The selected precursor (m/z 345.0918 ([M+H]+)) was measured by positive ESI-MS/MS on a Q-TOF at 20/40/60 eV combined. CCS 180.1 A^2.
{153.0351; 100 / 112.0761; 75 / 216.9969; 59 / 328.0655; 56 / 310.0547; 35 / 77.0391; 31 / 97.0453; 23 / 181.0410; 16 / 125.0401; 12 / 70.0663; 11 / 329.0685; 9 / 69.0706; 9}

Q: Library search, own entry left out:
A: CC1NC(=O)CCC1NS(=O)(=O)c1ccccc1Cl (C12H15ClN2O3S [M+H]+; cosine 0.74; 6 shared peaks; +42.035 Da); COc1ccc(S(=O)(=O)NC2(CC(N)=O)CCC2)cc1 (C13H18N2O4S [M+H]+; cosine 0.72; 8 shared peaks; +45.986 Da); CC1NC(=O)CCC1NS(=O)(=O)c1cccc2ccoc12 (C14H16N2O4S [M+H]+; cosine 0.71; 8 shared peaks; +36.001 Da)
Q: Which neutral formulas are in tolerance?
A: C14H17FN2O5S (+0.9 ppm), C13H20Cl2F2N2O2 (-7.2 ppm), C7H17F4N4O5P (-8.0 ppm); 102 CHNOPSFCl formulas within 10 ppm
Q: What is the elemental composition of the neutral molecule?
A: C14H17FN2O5S
Q: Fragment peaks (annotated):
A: 328.0655 C14H15FNO5S+; 310.0547 C14H13FNO4S+; 216.9969 C8H6FO4S+; 153.0351 C8H6FO2+; 125.0401 C7H6FO+; 112.0761 C6H10NO+; 97.0453 C6H6F+; 77.0391 C6H5+
Q: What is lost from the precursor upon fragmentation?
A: H3N (ammonia) to 328.0655
Q: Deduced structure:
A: Cc1cc(S(=O)(=O)NCC2(CC(N)=O)CC2)cc(C(=O)O)c1F
